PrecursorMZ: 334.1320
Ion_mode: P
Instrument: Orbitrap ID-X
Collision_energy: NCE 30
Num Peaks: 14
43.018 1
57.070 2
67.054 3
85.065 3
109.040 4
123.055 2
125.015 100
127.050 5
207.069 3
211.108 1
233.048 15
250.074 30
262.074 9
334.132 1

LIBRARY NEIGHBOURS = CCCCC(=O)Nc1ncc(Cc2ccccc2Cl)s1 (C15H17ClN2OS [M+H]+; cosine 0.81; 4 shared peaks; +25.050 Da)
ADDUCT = [M+H]+
NEUTRAL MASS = 333.1244
FORMULA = C17H20ClN3O2
FRAGMENTS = 250.074 C12H13ClN3O+, 233.048 C12H10ClN2O+, 125.015 C7H6Cl+
GROUPS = amide, benzene ring, pyrazole, aryl chloride
SMILES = Cc1cc(C(=O)NCc2ccccc2Cl)n(C2CCOCC2)n1
